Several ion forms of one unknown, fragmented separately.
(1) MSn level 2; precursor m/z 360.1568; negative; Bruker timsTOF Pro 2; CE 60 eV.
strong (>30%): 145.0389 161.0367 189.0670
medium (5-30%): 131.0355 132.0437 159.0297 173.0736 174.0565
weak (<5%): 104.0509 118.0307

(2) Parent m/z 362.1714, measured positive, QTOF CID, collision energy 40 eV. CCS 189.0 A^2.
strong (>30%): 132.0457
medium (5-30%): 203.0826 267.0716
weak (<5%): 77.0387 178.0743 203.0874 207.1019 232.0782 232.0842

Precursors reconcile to 361.1641 from 360.1568 as [M-H]-; 361.1641 from 362.1714 as [M+H]+.
1. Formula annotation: C18H23N3O5
2. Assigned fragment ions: from the [M+H]+ precursor, 203.0826 C11H11N2O2+; 77.0387 C6H5+
3. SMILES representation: CCn1c(=O)c2ccccc2n(CC(=O)NCCC(=O)OC(C)C)c1=O
4. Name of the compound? propan-2-yl 3-[2-(3-ethyl-2,4-dioxo-1,2,3,4-tetrahydroquinazolin-1-yl)acetamido]propanoate
